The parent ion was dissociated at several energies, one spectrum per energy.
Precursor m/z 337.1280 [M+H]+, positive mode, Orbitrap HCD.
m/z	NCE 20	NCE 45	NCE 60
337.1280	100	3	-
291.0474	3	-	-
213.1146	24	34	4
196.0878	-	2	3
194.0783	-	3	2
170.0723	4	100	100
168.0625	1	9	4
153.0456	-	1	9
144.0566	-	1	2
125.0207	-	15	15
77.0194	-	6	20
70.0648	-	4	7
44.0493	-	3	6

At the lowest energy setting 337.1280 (C13H17F4N4O2+) is the base peak; at the highest, 170.0723 (C7H9FN3O+) is.
{"fragments": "213.1146 C9H14FN4O+; 170.0723 C7H9FN3O+; 125.0207 C4H4F3O+; 77.0194 C3H3F2+", "formula": "C13H16F4N4O2", "smiles": "Cc1nc(N2CCN(C(=O)CCC(F)(F)F)CC2)[nH]c(=O)c1F", "name": "5-fluoro-6-methyl-2-[4-(4,4,4-trifluorobutanoyl)piperazin-1-yl]-3,4-dihydropyrimidin-4-one"}
